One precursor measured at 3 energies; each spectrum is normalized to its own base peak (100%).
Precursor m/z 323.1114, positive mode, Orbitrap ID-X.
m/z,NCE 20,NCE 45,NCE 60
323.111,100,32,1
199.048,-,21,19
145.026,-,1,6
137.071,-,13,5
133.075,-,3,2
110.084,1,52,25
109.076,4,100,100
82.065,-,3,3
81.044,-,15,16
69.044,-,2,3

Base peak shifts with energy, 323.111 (C15H14F3N4O+) first, then 109.076 (C6H9N2+) at the top of the ramp.
- Which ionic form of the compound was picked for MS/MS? [M+H]+
- State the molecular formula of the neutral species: C15H13F3N4O
- Which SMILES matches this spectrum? CCc1nccn1Cc1nc(-c2cccc(C(F)(F)F)c2)no1
